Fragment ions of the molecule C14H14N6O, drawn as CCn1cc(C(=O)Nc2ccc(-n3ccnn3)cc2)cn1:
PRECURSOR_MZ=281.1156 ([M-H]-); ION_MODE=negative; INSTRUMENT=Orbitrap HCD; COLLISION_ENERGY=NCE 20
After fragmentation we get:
peaks = {281.116: (100, "C14H13N6O-"), 95.061: (65, "C5H7N2-"), 157.040: 53, 131.061: 15, 67.030: (13, "C3H3N2-"), 253.109: 8}
